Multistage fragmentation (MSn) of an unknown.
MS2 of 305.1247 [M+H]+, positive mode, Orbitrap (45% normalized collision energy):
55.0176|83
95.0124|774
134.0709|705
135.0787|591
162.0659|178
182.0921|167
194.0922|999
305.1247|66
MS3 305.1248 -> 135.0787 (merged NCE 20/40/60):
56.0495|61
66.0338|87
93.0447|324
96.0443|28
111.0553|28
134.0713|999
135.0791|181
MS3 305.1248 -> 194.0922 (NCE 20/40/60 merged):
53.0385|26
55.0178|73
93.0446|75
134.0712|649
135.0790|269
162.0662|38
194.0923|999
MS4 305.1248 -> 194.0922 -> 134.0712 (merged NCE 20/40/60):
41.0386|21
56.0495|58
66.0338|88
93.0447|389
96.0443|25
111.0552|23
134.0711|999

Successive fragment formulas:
C14H17N4O4+ -(C7H8NO4)-> C7H9N3+
C14H17N4O4+ -(C5H5NO2)-> C9H12N3O2+ -(C2H4O2)-> C7H8N3+
Provide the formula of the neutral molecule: C14H16N4O4
Proposed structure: COC(=O)C1CCc2nnc(CNC(=O)c3ccco3)n2C1
